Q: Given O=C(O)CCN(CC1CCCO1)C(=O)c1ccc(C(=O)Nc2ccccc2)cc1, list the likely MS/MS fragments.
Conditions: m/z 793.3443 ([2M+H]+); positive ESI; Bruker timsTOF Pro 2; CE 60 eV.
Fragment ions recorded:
Tall [above 30% of base peak]: 224.0710,397.1756
Medium [5-30%]: 114.0933,242.0797,337.1529
Short [below 5%]: 70.0638,111.0830,156.1029
Ion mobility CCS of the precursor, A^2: 289.9
